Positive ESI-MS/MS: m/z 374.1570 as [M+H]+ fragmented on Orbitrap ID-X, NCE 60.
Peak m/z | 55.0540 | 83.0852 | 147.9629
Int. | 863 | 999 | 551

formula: C16H27N3O3S2
fragments: 147.9629 C2H2N3OS2+, 83.0852 C6H11+, 55.0540 C4H7+
smiles: CCCCC1CCC(C(=O)Nc2nnc(S(=O)(=O)CCC)s2)CC1
